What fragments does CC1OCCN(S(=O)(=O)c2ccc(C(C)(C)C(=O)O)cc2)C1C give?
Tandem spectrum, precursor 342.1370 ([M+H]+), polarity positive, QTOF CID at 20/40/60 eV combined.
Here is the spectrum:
<peaks>
71.0732(9) <C4H9N+>
84.0810(10) <C5H10N+>
91.0548(31)
98.0971(22) <C6H12N+>
114.0922(16) <C6H12NO+>
115.0551(43) <C9H7+>
115.0998(21) <C6H13NO+>
117.0705(69) <C9H9+>
130.0872(9)
163.0764(36) <C10H11O2+>
191.0814(25)
227.0377(24) <C10H11O4S+>
270.0800(89) <C12H16NO4S+>
272.0772(8)
288.0899(9) <C12H18NO5S+>
342.1374(100) <C16H24NO5S+>
</peaks>
